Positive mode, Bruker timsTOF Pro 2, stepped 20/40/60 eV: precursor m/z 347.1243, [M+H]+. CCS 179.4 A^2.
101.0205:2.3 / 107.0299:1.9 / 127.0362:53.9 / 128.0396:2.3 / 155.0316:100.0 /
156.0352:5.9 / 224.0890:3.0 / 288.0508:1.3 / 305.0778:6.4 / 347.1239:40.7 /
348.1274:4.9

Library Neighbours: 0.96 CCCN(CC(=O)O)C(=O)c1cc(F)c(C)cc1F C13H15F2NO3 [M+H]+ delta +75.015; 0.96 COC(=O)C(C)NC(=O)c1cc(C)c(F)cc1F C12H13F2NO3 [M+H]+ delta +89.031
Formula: C15H20F2N2O3S
Precursor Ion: C15H21F2N2O3S+
Rdbe: 6
Smiles: CC(C)NS(=O)(=O)C1CCN(C(=O)c2ccc(C(F)F)cc2)C1
Name: 1-[4-(difluoromethyl)benzoyl]-N-(propan-2-yl)pyrrolidine-3-sulfonamide
